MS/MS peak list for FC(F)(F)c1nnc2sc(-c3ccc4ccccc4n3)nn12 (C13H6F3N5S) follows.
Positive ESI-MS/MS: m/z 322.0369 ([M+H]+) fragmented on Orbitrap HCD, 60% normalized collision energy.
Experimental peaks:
strong (>30%): 128.0491 [C9H6N+] 146.0596
medium (5-30%): 129.0443
